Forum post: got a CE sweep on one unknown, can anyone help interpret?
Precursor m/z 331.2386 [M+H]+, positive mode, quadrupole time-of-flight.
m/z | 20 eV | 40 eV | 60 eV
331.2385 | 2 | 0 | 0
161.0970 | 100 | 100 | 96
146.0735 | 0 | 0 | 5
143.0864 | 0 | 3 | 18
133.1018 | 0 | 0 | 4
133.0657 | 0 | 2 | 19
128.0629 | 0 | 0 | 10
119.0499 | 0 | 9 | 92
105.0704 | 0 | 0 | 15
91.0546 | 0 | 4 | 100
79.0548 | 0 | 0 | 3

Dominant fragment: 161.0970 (C11H13O+) at low energy, 91.0546 (C7H7+) at high energy.
Which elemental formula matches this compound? C20H30N2O2. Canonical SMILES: CCCC(=O)NC1CCCN(Cc2ccc3c(c2)CC(C)(C)O3)C1. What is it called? N-{1-[(2,2-dimethyl-2,3-dihydro-1-benzofuran-5-yl)methyl]piperidin-3-yl}butanamide.
